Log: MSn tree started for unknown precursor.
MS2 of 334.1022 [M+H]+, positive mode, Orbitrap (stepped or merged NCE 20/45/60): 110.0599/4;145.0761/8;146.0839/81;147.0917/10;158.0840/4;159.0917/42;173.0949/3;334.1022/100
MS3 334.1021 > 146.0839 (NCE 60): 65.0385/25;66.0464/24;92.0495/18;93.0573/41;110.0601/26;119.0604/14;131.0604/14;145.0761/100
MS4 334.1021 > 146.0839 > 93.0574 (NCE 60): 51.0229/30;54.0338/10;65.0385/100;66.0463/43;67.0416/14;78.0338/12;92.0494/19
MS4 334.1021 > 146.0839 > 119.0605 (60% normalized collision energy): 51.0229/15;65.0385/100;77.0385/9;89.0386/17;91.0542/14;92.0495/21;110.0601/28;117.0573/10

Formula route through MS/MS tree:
C16H17FN3O2S+ -(C7H7FNO2S)-> C9H10N2+ -(C3H3N)-> C6H7N+
C16H17FN3O2S+ -(C7H7FNO2S)-> C9H10N2+ -(C2H3)-> C7H7N2+
From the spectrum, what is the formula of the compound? C16H16FN3O2S
Any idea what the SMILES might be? Cc1ccn2cc(CCNS(=O)(=O)c3ccc(F)cc3)nc2c1
